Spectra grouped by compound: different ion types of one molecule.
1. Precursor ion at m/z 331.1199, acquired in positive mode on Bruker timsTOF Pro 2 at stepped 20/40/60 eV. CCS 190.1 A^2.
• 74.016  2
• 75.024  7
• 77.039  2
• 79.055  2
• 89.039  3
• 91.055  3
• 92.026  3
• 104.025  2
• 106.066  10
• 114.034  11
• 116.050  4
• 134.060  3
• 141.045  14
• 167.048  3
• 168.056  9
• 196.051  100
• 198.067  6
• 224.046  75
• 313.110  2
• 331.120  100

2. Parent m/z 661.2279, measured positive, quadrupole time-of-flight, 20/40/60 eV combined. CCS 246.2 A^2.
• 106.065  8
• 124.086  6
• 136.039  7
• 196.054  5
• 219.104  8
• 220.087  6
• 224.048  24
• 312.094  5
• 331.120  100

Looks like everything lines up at 330.1126 from 331.1199 as [M+H]+; 330.1103 from 661.2279 as [2M+H]+ neutral.
Q: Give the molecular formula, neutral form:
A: C19H14N4O2
Q: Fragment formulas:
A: from the [2M+H]+ precursor, 331.120 C19H15N4O2+, 136.039 C7H6NO2+, 106.065 C7H8N+
Q: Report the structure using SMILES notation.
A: Cc1ccc(NC(=O)c2cccc(Oc3cnc(C#N)cn3)c2)cc1
Q: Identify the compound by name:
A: 3-[(5-cyanopyrazin-2-yl)oxy]-N-(4-methylphenyl)benzamide
